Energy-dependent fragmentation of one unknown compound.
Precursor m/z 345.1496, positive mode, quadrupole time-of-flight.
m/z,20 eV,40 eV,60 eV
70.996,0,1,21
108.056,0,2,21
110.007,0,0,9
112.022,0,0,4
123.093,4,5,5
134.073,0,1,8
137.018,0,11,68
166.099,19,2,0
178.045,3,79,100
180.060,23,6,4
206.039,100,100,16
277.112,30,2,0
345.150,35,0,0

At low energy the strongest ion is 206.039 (C9H8N3OS+), but at high energy 178.045 (C8H8N3S+) outgrows it.
- Ion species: [M+H]+
- Identify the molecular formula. C16H20N6OS
- Which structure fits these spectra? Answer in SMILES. Cc1nc(-c2cnn(C)c2)sc1C(=O)NCC(C)Cn1cccn1
- Which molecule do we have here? 4-methyl-2-(1-methyl-1H-pyrazol-4-yl)-N-[2-methyl-3-(1H-pyrazol-1-yl)propyl]-1,3-thiazole-5-carboxamide
